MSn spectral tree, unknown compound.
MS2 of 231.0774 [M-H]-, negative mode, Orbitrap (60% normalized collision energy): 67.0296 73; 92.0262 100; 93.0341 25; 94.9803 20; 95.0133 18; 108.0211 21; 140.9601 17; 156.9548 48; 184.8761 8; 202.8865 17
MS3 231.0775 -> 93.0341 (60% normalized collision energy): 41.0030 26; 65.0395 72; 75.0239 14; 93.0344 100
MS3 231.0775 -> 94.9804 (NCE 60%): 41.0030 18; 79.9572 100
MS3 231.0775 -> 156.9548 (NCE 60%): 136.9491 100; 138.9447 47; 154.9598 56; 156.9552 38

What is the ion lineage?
C12H11N2O3- -(C6H6N2O2)-> C6H5O-
Q: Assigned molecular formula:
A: C12H12N2O3
Q: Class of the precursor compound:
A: Benzene and substituted derivatives / Benzoic acids and derivatives
Q: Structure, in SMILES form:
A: O=C(O)c1ccc(OCCn2ccnc2)cc1
Q: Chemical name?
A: Dazoxiben
